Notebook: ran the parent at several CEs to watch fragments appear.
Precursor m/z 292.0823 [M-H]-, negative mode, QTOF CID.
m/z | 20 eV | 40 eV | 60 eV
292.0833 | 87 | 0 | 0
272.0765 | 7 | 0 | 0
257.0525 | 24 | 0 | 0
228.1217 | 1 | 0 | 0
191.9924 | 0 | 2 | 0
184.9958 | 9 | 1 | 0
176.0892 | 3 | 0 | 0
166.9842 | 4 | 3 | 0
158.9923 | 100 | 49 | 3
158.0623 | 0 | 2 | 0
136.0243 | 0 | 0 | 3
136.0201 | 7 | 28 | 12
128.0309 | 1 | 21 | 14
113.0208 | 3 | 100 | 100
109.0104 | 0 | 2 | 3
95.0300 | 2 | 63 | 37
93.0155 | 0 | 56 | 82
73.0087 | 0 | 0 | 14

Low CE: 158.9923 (C6H4FO2S-) most intense. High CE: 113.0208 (C6H3F2-) most intense.
Can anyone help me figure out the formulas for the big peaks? 257.0525 C11H12FNO3S-, 158.9923 C6H4FO2S-, 113.0208 C6H3F2-, 95.0300 C6H4F-, 73.0087 C6H-. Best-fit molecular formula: C12H17F2NO3S. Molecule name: 2,3-difluoro-N-(2-methoxy-3-methylbutyl)benzene-1-sulfonamide. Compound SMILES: C(CNS(=O)(=O)c1cccc(F)c1F)(OC)C(C)C.
